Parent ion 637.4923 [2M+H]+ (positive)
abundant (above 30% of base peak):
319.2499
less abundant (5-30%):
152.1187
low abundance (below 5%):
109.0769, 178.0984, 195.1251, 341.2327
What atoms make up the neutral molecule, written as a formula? C18H30N4O. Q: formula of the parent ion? C36H61N8O2+. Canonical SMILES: CCCC(NC(=O)N1CCCc2c(cnn2C)C1)C1CCCC1. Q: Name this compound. N-(1-cyclopentylbutyl)-1-methyl-1H,4H,5H,6H,7H,8H-pyrazolo[4,3-c]azepine-5-carboxamide. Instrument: Bruker timsTOF Pro 2. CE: 20/40/60 eV combined. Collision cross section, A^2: 256.0.
